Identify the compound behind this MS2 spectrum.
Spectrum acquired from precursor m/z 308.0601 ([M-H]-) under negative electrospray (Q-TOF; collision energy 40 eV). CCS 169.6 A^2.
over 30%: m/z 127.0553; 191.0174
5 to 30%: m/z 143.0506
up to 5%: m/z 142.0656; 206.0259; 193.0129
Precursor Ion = C14H14NO5S-
Formula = C14H15NO5S
Groups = carboxylic acid; alcohol; sulfonamide; benzene ring
Smiles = CC(O)C(NS(=O)(=O)c1ccc2ccccc2c1)C(=O)O
Name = 3-hydroxy-2-(naphthalene-2-sulfonamido)butanoic acid
